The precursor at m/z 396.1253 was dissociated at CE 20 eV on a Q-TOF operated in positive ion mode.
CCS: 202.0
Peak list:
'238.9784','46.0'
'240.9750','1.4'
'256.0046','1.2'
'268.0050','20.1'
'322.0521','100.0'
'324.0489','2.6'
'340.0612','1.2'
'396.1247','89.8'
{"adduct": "[M+H]+", "fragments": "322.0521 C15H14Cl2N3O+, 268.0050 C11H8Cl2N3O+, 238.9784 C10H5Cl2N2O+", "formula": "C19H23Cl2N3O2", "groups": "amide, benzene ring, piperidine, pyrazole, aryl chloride", "smiles": "CC(C)COC1CCN(C(=O)c2ccn(-c3ccc(Cl)c(Cl)c3)n2)CC1", "name": "1-[1-(3,4-dichlorophenyl)-1H-pyrazole-3-carbonyl]-4-(2-methylpropoxy)piperidine"}
